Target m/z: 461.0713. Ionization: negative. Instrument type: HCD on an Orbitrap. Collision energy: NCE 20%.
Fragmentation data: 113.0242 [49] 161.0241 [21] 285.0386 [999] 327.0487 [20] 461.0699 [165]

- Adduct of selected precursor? [M-H]-
- Mass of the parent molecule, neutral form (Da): 462.0798
- Which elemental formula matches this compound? C21H18O12
- Annotated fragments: 285.0386 C15H9O6-, 113.0242 C5H5O3-
- Key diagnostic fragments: 113.0242 = hexuronic-acid or hexose ring fragment
- Compound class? Flavonoids / Flavonoid glycosides
- Which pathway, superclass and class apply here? Shikimates and Phenylpropanoids > Flavonoids
- Functional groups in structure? carboxylic acid, phenol, alcohol, glycoside, benzene ring
- Identify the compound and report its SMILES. O=C(O)C1OC(Oc2cc(O)c3c(=O)cc(-c4ccc(O)c(O)c4)oc3c2)C(O)C(O)C1O
- What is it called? Luteolin-7-glucuronide
- Organisms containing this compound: Cynara cardunculus, Sonchus arvensis, Tanacetum parthenium, Origanum vulgare and 72 more
